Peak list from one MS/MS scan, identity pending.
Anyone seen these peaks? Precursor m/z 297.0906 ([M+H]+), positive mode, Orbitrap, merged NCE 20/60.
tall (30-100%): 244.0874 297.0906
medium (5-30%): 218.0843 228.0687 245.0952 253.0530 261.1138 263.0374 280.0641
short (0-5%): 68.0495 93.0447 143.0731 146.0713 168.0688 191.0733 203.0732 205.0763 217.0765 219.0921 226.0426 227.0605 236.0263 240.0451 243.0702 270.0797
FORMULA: C16H13ClN4
SMILES: Nc1ccc(-c2cnc(N)c(-c3ccc(Cl)cc3)c2)cn1
